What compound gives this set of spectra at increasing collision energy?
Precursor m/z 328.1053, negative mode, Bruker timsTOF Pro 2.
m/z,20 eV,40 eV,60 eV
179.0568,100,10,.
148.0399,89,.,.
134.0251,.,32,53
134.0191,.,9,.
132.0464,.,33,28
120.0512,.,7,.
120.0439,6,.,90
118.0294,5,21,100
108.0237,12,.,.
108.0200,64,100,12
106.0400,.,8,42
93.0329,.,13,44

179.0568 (C7H7N4O2-) rules the low-energy spectrum, and 118.0294 (C7H4NO-) rules the high-energy one.
What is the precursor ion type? [M-H]-
Neutral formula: C15H15N5O4
Structure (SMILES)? NC(=O)CCn1ccc(NC(=O)Cn2c(=O)oc3ccccc32)n1
Identity: 3-{3-[2-(2-oxo-2,3-dihydro-1,3-benzoxazol-3-yl)acetamido]-1H-pyrazol-1-yl}propanamide
